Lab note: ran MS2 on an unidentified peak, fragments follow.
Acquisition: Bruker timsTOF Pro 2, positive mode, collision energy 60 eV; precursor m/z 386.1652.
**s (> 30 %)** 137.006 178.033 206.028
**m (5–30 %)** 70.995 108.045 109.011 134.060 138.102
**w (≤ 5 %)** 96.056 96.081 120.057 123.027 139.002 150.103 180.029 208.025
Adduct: [M+H]+
Formula: C19H23N5O2S
Groups: amide, furan, thiazole
Smiles: Cc1ccc(-c2nc(C)c(C(=O)N(C)Cc3nnc4n3CCCCC4)s2)o1
